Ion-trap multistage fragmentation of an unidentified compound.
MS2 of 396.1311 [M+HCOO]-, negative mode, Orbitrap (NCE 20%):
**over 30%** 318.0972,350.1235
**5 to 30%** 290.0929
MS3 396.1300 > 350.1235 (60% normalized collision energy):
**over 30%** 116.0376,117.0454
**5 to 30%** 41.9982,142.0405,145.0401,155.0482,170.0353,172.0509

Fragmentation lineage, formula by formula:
C19H18N5O5- -(CH2O2)-> C18H16N5O3-
- Neutral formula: C18H17N5O3
- Suggested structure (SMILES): COC(=O)C(Cc1ccccc1)NC(=O)c1cccc(-n2cnnn2)c1
